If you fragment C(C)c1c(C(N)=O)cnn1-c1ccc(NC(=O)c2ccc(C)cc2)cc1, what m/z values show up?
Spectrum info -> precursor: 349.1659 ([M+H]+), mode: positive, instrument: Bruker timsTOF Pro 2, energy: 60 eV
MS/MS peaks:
91.054	100
119.049	54
65.039	5
167.073	5
CCS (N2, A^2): 196.7
